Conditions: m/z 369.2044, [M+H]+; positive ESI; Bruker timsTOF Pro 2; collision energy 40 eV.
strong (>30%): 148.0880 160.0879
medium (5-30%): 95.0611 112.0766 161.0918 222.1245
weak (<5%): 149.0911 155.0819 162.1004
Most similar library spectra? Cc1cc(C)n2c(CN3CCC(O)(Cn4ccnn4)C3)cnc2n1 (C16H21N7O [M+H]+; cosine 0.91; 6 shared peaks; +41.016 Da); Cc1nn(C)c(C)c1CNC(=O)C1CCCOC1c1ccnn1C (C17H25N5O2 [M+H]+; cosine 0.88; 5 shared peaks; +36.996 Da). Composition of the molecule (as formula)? C19H24N6O2. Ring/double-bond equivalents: 11. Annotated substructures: tertiary amine, morpholine, imidazole, pyrimidine. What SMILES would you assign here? Cc1cc(C)n2c(CN3CCOC(C)C3c3nc(C4CC4)no3)cnc2n1.
